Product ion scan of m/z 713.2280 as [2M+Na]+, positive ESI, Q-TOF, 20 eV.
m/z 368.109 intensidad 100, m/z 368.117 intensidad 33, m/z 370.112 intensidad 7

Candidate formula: C16H21F2NO3S
